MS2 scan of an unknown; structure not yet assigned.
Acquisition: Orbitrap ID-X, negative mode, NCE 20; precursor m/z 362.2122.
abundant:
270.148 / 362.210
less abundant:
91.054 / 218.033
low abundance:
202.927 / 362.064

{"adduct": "[M-H]-", "formula": "C24H29NO2", "smiles": "CC1(C)CC(=O)C2=C(C1)NC1=C(C(=O)CC(C)(C)C1)C2Cc1ccccc1", "name": "9-Benzyl-3,3,6,6-tetramethyl-3,4,6,7,9,10-hexahydro-1,8(2H,5H)-acridinedione"}
